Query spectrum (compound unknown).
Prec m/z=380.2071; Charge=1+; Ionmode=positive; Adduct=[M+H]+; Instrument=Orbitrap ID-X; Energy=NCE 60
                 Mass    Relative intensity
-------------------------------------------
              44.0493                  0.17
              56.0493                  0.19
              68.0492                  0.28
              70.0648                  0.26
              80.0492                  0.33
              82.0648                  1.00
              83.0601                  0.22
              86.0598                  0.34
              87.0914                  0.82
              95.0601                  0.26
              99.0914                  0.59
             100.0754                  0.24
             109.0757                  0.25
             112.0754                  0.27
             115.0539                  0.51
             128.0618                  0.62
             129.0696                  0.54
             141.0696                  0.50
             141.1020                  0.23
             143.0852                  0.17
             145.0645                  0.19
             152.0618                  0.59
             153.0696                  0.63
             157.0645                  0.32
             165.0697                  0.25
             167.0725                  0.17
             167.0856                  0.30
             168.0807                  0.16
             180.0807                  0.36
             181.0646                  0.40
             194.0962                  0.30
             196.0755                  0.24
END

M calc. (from [M+H]+): 380.2071 - 1.0073 = 379.1998 Da
The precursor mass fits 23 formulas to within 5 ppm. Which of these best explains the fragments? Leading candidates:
C16H26ClN9 -0.4 ppm, 83%
C21H25N5O2 -2.6 ppm, 100%
C12H27FN9O2P -2.9 ppm, 76%
C19H24F3N5 +3.8 ppm, 81%
C16H26ClN9 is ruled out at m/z 86.0598, a fragment that C21H25N5O2 explains as C4H8NO+.
Top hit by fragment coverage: C21H25N5O2 [-2.6 ppm, RDBE 12]
Fragment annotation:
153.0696 C12H9+, loss of C9H17N5O2
128.0618 C10H8+, loss of C11H18N5O2
99.0914 C5H11N2+, loss of C16H15N3O2
87.0914 C4H11N2+, loss of C17H15N3O2
82.0648 C5H8N+, loss of C16H18N4O2
Answer: C21H25N5O2, CC(=O)N1CCN(Cc2cn(CCOc3cccc4ccccc34)nn2)CC1
